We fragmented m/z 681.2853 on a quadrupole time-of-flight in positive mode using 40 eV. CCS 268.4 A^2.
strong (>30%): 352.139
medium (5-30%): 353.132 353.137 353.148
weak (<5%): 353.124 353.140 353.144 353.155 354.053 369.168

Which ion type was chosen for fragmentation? [2M+Na]+
What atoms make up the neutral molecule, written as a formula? C16H19N5O3
MS2 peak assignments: 352.139 C16H19N5NaO3+
